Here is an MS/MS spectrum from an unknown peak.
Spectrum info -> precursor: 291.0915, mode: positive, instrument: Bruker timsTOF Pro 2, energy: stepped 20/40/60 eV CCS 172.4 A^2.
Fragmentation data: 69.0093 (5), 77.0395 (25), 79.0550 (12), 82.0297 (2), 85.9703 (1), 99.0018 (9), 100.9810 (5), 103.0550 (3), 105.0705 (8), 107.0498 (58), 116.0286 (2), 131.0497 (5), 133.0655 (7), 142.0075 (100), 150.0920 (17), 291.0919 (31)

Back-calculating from [M+H]+, 291.0915 - 1.0073 yields a neutral mass of 290.0842 Da.
formula_candidates=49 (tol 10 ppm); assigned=C13H14N4O2S; error=+1.6 ppm; rdbe=9
Product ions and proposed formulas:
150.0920 C9H12NO+, loss of C4H3N3OS
142.0075 C4H4N3OS+, loss of C9H11NO
107.0498 C7H7O+, loss of C6H8N4OS
105.0705 C8H9+, loss of C5H6N4O2S
99.0018 C3H3N2S+, loss of C10H12N2O2
79.0550 C6H7+, loss of C7H8N4O2S
77.0395 C6H5+, loss of C7H10N4O2S; phenyl
These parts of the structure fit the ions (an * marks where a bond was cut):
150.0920 *N1CC(Oc2ccccc2)C1
142.0075 *C(=O)Nc1nnc(C)s1
107.0498 *C(*)Oc1ccccc1
99.0018 *c1nnc(C)s1
The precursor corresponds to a C13H14N4O2S species with structure Cc1nnc(NC(=O)N2CC(Oc3ccccc3)C2)s1.
